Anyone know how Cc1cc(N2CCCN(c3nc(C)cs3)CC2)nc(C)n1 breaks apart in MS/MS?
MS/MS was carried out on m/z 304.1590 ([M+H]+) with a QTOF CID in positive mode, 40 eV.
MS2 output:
mz,intensity,formula
100.023,63,C4H6NS+
107.061,105,C6H7N2+
108.069,68,C6H8N2+
125.018,199,C5H5N2S+
127.033,637,C5H7N2S+
136.088,934,C7H10N3+
137.095,209,C7H11N3+
143.065,52,C6H11N2S+
150.103,158,C8H12N3+
153.049,544,C7H9N2S+
155.065,571,C7H11N2S+
162.104,601,C9H12N3+
164.119,999,C9H14N3+
181.080,529,C9H13N2S+
190.135,102,C11H16N3+
304.160,130,C15H22N5S+
CCS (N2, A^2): 165.9
